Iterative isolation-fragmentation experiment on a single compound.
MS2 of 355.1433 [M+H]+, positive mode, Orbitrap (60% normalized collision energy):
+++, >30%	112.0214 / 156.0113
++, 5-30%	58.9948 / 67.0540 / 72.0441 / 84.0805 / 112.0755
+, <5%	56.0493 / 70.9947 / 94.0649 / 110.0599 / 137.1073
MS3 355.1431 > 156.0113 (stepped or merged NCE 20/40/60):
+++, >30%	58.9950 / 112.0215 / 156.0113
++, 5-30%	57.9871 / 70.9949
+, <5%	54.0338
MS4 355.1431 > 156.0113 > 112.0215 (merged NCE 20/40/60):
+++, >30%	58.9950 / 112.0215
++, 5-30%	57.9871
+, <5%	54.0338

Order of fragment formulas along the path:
C15H23N4O4S+ -(C9H17N3O2)-> C6H6NO2S+ -(CO2)-> C5H6NS+
Formula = C15H22N4O4S
Smiles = C(=O)(N(C)C)N1CCC(C(=O)NC(C)c2ncc(C(=O)O)s2)CC1
Name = 2-(1-{[1-(dimethylcarbamoyl)piperidin-4-yl]formamido}ethyl)-1,3-thiazole-5-carboxylic acid
